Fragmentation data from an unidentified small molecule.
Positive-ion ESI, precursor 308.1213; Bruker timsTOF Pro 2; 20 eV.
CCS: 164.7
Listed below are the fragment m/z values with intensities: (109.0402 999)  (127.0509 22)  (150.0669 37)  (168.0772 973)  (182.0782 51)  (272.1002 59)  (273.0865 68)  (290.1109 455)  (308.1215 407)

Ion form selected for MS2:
[M+H]+
Exact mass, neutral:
307.1132
Ion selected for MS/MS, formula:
C15H16F2N3O2+
Deduce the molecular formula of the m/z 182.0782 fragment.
C10H10F2N+
Top-ranked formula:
C15H15F2N3O2
rdbe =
9
Candidate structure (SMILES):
c1cc(F)c(C2CC(O)CN2C(=O)c2cn(C)cn2)cc1F
Record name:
5-(2,5-difluorophenyl)-1-(1-methyl-1H-imidazole-4-carbonyl)pyrrolidin-3-ol
